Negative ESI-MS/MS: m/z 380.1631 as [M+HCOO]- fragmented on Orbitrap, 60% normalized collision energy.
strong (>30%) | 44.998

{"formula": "C17H22FN3O3", "smiles": "COc1ccc(CCNC(=O)N2CCN(C3CC3)C(=O)C2)cc1F"}
